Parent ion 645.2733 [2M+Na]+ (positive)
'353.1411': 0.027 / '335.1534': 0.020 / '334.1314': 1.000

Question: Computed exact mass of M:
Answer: 311.1416
Question: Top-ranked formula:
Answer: C13H21N5O2S
Question: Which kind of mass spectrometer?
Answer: Bruker timsTOF Pro 2
Question: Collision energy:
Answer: 20 eV
Question: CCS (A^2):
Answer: 256.9
